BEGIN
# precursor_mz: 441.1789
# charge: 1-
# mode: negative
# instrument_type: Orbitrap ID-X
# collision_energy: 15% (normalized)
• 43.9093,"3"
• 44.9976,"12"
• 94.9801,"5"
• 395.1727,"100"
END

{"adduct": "[M+HCOO]-", "formula": "C21H24N4O4", "fragments": "395.1727 C21H23N4O4-", "smiles": "Cn1c(=O)c2cc(C(=O)NCc3ccccc3)n(CC3CCCO3)c2n(C)c1=O"}
